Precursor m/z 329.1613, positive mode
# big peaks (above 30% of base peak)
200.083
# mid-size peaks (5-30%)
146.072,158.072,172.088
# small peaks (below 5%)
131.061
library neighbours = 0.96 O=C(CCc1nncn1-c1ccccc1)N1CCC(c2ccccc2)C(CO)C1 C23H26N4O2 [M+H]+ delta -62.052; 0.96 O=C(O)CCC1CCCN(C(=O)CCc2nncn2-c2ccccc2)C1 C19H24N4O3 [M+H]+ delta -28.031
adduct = [M+H]+
formula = C17H20N4O3
groups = carboxylic acid; amide; benzene ring; piperidine
smiles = O=C(O)C1CCCN(C(=O)CCc2nncn2-c2ccccc2)C1
name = 1-[3-(4-phenyl-4H-1,2,4-triazol-3-yl)propanoyl]piperidine-3-carboxylic acid
instrument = Bruker timsTOF Pro 2
collision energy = 40 eV
ccs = 174.8
